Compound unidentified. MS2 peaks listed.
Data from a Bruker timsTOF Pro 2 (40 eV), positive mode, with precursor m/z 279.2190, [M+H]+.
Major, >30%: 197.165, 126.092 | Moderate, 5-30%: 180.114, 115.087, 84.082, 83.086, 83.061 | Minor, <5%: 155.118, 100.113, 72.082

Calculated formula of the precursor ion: C15H27N4O+. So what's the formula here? C15H26N4O. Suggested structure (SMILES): Cc1nccn1CC(C)CNC(=O)N1CCCC1(C)C.
